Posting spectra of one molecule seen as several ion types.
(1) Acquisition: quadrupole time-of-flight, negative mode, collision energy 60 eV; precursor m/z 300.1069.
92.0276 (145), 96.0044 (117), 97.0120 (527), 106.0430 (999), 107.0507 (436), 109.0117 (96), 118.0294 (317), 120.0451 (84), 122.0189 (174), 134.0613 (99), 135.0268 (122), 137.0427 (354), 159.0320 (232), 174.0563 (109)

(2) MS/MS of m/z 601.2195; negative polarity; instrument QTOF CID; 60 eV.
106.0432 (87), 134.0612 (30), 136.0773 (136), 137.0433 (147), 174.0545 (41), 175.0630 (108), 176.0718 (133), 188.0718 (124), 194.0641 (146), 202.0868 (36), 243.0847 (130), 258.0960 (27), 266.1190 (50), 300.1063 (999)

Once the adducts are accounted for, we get 301.1142 from 300.1069 as [M-H]-, 301.1134 from 601.2195 as [2M-H]-.
{"formula": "C17H19NO2S", "fragments": "from the [2M-H]- precursor, 300.1063 C17H18NO2S-, 194.0641 C10H12NOS-, 176.0718 C10H10NO2-, 137.0433 C8H9S-, 136.0773 C8H10NO-", "smiles": "Cc1ccc(C2CC2C(=O)N(C)Cc2cccc(O)c2)s1"}
